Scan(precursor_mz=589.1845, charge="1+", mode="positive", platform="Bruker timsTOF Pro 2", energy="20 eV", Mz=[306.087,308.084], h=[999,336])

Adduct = [2M+Na]+
Formula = C14H18ClNO3
